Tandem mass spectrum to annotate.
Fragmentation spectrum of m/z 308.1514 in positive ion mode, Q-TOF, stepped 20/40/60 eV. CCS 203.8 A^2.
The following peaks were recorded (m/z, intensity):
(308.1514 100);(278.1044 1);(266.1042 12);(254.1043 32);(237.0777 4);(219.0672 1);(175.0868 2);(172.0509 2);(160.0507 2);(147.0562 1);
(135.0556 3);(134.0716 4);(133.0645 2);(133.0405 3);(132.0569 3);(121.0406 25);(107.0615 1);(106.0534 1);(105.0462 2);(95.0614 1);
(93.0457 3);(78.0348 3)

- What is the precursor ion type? [M+H]+
- Deduce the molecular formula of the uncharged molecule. C17H17N5O
- Structure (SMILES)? O=C(Nc1ccc2nc[nH]c2c1)c1ccc(NCC2CC2)nc1
- Best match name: N-(1H-1,3-benzodiazol-6-yl)-6-[(cyclopropylmethyl)amino]pyridine-3-carboxamide
